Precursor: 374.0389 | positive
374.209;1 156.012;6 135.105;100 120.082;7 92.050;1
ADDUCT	[M+H]+
FORMULA	C16H17Cl2NO3S
GROUPS	methoxy; aniline nitrogen; sulfonamide; benzene ring; aryl chloride
SMILES	COc1c(S(=O)(=O)Nc2ccccc2C(C)C)ccc(Cl)c1Cl
INSTRUMENT	Bruker timsTOF Pro 2
COLLISION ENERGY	20 eV
CCS	192.2
